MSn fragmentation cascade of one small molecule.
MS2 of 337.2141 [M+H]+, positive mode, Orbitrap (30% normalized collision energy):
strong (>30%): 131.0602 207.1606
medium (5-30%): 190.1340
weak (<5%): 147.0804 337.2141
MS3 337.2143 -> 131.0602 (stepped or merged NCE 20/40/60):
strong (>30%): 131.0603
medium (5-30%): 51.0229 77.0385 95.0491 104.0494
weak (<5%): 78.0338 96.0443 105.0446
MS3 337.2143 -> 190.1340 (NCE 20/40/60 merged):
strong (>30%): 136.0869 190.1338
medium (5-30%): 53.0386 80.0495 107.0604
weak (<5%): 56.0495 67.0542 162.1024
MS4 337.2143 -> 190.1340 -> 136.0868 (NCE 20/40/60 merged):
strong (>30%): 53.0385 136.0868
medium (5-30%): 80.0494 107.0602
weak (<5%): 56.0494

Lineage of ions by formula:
C19H25N6+ -(C11H18N4)-> C8H7N2+
C19H25N6+ -(C8H9N3)-> C11H16N3+ -(C4H6)-> C7H10N3+
{"formula": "C19H24N6", "smiles": "CCc1cc(N2CCC(NCc3ccc4nc[nH]c4c3)CC2)ncn1"}
